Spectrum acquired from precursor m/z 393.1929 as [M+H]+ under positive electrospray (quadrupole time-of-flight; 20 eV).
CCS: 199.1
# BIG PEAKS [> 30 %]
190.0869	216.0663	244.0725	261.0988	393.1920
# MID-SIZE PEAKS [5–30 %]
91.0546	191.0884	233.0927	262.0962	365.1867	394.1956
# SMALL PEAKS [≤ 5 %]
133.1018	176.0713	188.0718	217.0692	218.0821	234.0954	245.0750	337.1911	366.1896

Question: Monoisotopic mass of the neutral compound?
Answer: 392.1848
Question: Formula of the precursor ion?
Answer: C22H25N4O3+
Question: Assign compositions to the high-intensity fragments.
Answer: 261.0988 C12H13N4O3+; 244.0725 C12H10N3O3+; 133.1018 C10H13+; 91.0546 C7H7+
Question: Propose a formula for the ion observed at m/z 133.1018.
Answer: C10H13+
Question: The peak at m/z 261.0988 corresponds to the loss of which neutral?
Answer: C10H12
Question: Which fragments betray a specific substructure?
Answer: 91.0546 = benzyl/tropylium
Question: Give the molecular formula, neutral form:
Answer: C22H24N4O3
Question: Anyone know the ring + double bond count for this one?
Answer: 13
Question: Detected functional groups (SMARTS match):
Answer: amide, benzene ring
Question: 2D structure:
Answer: CCC(Cc1ccccc1)NC(=O)c1nnn(-c2ccc3c(c2)OCCO3)c1C
Question: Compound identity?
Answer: 1-(2,3-dihydro-1,4-benzodioxin-6-yl)-5-methyl-N-(1-phenylbutan-2-yl)-1H-1,2,3-triazole-4-carboxamide
